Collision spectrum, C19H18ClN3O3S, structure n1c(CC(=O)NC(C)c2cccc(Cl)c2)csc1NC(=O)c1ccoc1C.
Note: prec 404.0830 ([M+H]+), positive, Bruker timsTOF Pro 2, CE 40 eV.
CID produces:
mz        Rel. Int. label
=============================
103.0547  15        C8H7+
109.0289  100       C6H5O2+
139.0318  50        C6H7N2S+
221.0390  22
248.0499  2
249.0354  6
266.0598  3
